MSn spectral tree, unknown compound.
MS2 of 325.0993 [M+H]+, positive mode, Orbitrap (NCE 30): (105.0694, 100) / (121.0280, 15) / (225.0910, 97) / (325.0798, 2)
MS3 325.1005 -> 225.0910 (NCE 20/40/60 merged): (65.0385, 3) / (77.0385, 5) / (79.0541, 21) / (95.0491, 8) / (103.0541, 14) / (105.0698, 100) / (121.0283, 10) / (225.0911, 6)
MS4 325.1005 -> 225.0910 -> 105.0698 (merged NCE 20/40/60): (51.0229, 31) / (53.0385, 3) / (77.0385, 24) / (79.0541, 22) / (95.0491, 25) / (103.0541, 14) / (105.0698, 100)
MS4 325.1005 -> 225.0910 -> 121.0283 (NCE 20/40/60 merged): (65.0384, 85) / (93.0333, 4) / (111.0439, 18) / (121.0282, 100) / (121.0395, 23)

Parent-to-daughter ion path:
C18H17N2O2S+ -(C3H4N2S)-> C15H13O2+ -(C7H4O2)-> C8H9+
C18H17N2O2S+ -(C3H4N2S)-> C15H13O2+ -(C8H8)-> C7H5O2+
Question: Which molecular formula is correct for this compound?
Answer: C18H16N2O2S
Question: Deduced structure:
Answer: O=C(Nc1nccs1)c1ccc(OCCc2ccccc2)cc1
